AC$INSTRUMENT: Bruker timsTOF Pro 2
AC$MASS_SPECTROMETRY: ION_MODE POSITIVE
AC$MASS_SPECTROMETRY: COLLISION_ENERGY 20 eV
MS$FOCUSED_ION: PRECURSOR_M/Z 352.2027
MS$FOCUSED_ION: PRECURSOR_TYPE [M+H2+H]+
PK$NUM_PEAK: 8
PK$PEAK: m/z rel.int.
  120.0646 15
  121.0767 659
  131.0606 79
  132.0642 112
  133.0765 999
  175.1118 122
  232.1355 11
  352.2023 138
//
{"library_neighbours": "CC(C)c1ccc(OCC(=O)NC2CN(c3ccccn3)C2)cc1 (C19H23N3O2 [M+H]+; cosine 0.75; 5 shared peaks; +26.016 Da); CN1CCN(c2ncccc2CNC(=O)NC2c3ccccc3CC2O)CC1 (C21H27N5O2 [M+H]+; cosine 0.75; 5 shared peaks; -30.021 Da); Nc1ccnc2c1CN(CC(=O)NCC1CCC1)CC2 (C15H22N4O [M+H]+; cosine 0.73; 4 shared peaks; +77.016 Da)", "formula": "C21H23N3O2", "fragments": "175.1118 C12H15O+, 133.0765 C8H9N2+, 131.0606 C8H7N2+", "smiles": "Cc1ccc(C2(C(=O)NCc3cnn4ccccc34)CCOCC2)cc1"}
